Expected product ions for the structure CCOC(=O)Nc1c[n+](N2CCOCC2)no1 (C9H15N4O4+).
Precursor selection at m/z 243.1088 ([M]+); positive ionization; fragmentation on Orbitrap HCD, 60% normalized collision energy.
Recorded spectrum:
over 30% | 56.0494 [C3H6N+]
5 to 30% | 86.0599 [C4H8NO+]
up to 5% | 41.0260 [C2H3N+]
